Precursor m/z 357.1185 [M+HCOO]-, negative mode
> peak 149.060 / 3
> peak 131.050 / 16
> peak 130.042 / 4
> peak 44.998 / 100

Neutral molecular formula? C15H20O7
Main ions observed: 131.050 C9H7O-; 130.042 C9H6O-; 44.998 CHO2-
What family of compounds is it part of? Organic oxygen compounds > Organooxygen compounds > Carbohydrates and carbohydrate conjugates
State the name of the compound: p-Coumaryl alcohol 4-O-glucoside
SMILES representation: OCC=Cc1ccc(OC2OC(CO)C(O)C(O)C2O)cc1
Instrument: Orbitrap ID-X
CE: NCE 60%
